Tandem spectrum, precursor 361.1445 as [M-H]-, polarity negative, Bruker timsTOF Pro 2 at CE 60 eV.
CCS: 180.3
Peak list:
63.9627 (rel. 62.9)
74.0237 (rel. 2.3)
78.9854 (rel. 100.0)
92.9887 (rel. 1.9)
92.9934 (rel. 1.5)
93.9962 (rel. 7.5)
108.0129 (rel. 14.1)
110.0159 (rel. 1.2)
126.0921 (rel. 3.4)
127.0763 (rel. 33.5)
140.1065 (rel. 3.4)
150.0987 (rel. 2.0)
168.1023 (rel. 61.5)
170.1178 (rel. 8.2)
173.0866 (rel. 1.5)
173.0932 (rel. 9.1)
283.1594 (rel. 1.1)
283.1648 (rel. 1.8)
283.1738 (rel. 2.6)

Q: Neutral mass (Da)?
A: 362.1512
Q: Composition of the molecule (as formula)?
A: C15H26N2O6S
Q: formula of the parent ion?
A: C15H25N2O6S-
Q: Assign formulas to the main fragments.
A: 168.1023 C9H14NO2-; 127.0763 C7H11O2-; 108.0129 C2H6NO2S-; 78.9854 CH3O2S-; 63.9627 O2S-
Q: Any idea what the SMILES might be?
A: CS(=O)(=O)N(CC(=O)O)CC1CN(C(=O)C2CCCCC2)CCO1
